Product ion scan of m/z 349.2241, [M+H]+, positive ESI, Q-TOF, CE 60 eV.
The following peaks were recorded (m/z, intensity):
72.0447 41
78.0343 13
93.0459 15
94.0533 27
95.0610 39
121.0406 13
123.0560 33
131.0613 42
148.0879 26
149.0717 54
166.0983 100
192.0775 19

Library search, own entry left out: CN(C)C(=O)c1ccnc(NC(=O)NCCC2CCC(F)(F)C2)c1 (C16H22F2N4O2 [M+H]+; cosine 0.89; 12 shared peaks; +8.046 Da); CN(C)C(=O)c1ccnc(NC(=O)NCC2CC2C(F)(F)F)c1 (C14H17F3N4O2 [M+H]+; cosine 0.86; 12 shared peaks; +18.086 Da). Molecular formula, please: C18H28N4O3. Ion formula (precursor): C18H29N4O3+. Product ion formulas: 166.0983 C8H12N3O+, 149.0717 C8H9N2O+, 148.0879 C8H10N3+, 131.0613 C8H7N2+, 123.0560 C6H7N2O+, 95.0610 C5H7N2+, 94.0533 C5H6N2+, 72.0447 C3H6NO+. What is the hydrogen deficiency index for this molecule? 7. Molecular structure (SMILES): CN(C)C(=O)c1ccnc(NC(=O)NCC(C)(C)C2CCOCC2)c1.
